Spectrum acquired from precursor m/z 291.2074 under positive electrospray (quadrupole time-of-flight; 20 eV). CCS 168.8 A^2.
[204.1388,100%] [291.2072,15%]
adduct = [M+H]+
candidate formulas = C10H26N8S (0.0 ppm), C17H26N2O2 (+2.4 ppm), C15H31O3P (-3.3 ppm), C12H27ClN6 (+5.3 ppm); 8 CHNOPSFCl formulas within 10 ppm
formula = C17H26N2O2
fragments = 204.1388 C13H18NO+
smiles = N1(CCN(C)C(=O)C(CC)c2ccccc2)CCOCC1
